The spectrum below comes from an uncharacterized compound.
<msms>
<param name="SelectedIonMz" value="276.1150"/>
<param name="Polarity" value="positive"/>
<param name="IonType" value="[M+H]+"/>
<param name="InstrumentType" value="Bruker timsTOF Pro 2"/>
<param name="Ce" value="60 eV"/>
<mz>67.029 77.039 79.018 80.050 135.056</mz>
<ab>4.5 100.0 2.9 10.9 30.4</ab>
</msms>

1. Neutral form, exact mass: 275.1070
2. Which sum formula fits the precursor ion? C14H15FN3O2+
3. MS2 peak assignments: 135.056 C7H7N2O+; 77.039 C6H5+; 67.029 C3H3N2+
4. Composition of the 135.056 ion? C7H7N2O+
5. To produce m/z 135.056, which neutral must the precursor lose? C7H8FNO
6. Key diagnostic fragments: 77.039 = phenyl
7. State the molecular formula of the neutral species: C14H14FN3O2
8. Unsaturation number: 9
9. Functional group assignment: amide, methoxy, benzene ring, pyrazole, aryl fluoride
10. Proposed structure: COc1cc(F)ccc1NC(=O)c1cc(C2CC2)[nH]n1
11. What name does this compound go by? 5-cyclopropyl-N-(4-fluoro-2-methoxyphenyl)-1H-pyrazole-3-carboxamide
